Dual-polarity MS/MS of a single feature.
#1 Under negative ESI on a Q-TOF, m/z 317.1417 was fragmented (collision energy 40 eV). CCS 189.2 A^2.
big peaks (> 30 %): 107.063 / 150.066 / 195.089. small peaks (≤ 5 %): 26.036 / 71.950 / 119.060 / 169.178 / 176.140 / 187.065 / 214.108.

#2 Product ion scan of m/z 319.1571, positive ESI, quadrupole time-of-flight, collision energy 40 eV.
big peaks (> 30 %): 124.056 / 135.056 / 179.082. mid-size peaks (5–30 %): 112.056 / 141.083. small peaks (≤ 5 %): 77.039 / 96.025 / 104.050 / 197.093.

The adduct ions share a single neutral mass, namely 318.1490 from 317.1417 as [M-H]-, 318.1498 from 319.1571 as [M+H]+.
MolecularFormula: C16H19FN4O2
Assign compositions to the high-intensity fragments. from the [M+H]+ precursor, 179.082 C9H11N2O2+, 141.083 C7H10FN2+, 124.056 C7H7FN+, 112.056 C6H7FN+
Proposed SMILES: CC1Cc2c(C(=O)NCCc3ncccc3F)n[nH]c2C(C)O1
Identity: rac-(5R,7S)-N-[2-(3-fluoropyridin-2-yl)ethyl]-5,7-dimethyl-1H,4H,5H,7H-pyrano[3,4-c]pyrazole-3-carboxamide
